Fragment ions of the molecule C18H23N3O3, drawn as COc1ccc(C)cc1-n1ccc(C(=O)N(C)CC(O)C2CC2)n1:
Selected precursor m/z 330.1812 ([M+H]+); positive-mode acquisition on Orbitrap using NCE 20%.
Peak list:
x 98.0963, RelativeIntensity 0.026
x 215.0817, RelativeIntensity 0.212
x 233.0921, RelativeIntensity 1.000
x 312.1707, RelativeIntensity 0.536
